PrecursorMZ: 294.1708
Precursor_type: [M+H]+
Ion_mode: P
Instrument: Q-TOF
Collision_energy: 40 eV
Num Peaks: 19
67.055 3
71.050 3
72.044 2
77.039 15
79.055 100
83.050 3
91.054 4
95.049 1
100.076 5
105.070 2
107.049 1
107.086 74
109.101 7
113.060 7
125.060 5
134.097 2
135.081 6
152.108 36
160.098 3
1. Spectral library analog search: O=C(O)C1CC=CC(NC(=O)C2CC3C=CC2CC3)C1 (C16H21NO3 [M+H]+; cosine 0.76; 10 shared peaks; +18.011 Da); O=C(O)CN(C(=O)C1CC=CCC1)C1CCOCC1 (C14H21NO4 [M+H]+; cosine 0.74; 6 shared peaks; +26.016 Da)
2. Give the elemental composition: C16H23NO4
3. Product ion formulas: 152.108 C9H14NO+; 109.101 C8H13+; 107.086 C8H11+; 79.055 C6H7+; 77.039 C6H5+
4. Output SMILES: O=C(O)CC1(NC(=O)C2CC3C=CC2CC3)CCOCC1
